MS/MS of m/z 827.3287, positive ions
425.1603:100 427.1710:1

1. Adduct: [2M+Na]+
2. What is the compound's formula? C23H22N4O3
3. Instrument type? Bruker timsTOF Pro 2
4. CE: 40 eV
5. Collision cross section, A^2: 284.1
